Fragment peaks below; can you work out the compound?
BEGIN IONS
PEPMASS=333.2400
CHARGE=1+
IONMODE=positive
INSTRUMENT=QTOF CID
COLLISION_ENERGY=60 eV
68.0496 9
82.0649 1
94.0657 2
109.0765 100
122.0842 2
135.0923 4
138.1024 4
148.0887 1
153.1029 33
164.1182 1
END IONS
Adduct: [M+H]+
Formula: C17H28N6O
Smiles: Cc1nn(CCO)c(C)c1CNC1CCc2nc(C(C)C)nn2C1
